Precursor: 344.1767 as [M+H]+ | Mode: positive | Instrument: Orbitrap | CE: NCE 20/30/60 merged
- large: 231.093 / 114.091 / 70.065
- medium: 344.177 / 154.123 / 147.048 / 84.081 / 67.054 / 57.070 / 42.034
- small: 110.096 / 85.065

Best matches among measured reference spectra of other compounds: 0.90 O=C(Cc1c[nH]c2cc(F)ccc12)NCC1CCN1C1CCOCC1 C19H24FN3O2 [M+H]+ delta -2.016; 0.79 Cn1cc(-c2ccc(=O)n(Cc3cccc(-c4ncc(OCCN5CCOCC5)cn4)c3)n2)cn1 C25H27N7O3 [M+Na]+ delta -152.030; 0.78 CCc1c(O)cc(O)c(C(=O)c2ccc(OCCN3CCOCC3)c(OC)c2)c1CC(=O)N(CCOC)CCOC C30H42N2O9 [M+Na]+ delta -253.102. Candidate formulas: C19H22FN3O2 (-0.5 ppm), C16H26ClF4N (+1.3 ppm), C22H21N3O (+2.8 ppm); 22 CHNOPSFCl formulas within 5 ppm. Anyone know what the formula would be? C19H22FN3O2. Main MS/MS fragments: 231.093 C13H12FN2O+, 114.091 C6H12NO+, 70.065 C4H8N+. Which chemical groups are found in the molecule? amide, tertiary amine, benzene ring, pyridine, aryl fluoride. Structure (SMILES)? c12ncccc1cc(C(=O)NCC1CCN1C1CCOCC1)cc2F.
